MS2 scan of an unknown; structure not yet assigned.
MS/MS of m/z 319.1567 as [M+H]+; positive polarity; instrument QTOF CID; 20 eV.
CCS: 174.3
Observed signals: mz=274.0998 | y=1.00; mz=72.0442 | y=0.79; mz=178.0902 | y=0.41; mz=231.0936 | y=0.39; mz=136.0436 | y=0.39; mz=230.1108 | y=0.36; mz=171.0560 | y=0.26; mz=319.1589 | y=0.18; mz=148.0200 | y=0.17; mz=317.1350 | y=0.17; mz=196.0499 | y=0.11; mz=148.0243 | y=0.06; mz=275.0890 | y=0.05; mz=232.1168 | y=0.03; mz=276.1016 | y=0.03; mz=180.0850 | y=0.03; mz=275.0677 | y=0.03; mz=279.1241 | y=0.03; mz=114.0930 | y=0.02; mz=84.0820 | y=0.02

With [M+H]+ as the ion type, we get M = 319.1567 - 1.0073 = 318.1494.
Q: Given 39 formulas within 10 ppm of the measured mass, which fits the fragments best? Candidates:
C16H19FN4O2 +0.7 ppm, 87%
C17H23N2O2P -0.9 ppm, 87%
C11H20ClFN8 +3.4 ppm, 84%
C9H16F2N10O +5.5 ppm, 85%
Tie-break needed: C16H19FN4O2 = C17H23N2O2P on fragment coverage. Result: C16H19FN4O2 (+0.7 ppm, RDBE 9).
Working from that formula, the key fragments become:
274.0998 C14H13FN3O2+, loss of dimethylamine or ethylamine (C2H7N)
231.0936 C13H12FN2O+, loss of C3H8N2O
230.1108 C13H13FN3+, loss of C3H7NO2
178.0902 C10H11FN2+, loss of C6H9N2O2
148.0200 C8H3FNO+, loss of C8H17N3O
136.0436 C7H5FN2+, loss of C9H15N2O2
72.0442 C3H6NO+, loss of C13H14FN3O
ID: C1CN(C(=O)c2ccc(F)c(C#N)c2)CCC1NC(=O)N(C)C  FORMULA: C16H19FN4O2
